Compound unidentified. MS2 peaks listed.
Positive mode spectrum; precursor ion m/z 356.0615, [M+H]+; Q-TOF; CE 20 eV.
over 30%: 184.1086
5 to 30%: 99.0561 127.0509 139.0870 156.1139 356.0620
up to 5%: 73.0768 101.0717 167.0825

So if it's [M+H]+, the molecule itself is 356.0615 - 1.0073 = 355.0542 Da.
The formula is C14H18BrN3O3 (+3.0 ppm, RDBE 7).
Working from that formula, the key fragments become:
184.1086 C8H14N3O2+, loss of C6H5BrO
167.0825 C8H11N2O2+, loss of C6H8BrNO
156.1139 C7H14N3O+, loss of C7H5BrO2
139.0870 C7H11N2O+, loss of C7H8BrNO2
127.0509 C5H7N2O2+, loss of C9H12BrNO
101.0717 C4H9N2O+, loss of C10H10BrNO2
99.0561 C4H7N2O+, loss of C10H12BrNO2
73.0768 C3H9N2+, loss of C11H10BrNO3
Conclusion: N-[2-(2-bromophenoxy)propyl]-3-oxopiperazine-1-carboxamide, C14H18BrN3O3, CC(CNC(=O)N1CCNC(=O)C1)Oc1ccccc1Br.
Spatial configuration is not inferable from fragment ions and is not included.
